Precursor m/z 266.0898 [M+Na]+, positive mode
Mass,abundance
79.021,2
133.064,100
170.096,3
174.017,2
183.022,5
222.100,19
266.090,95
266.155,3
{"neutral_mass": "243.1008", "candidate_formulas": "C13H13N3O2 (-0.8 ppm), C10H17ClF3N (+1.7 ppm), C5H15ClFN7O (-2.0 ppm); 7 CHNOPSFCl formulas within 5 ppm", "formula": "C13H13N3O2", "smiles": "Cc1ccc(-n2nnc(C(=O)O)c2C2CC2)cc1", "instrument": "Orbitrap ID-X", "collision_energy": "NCE 15%"}
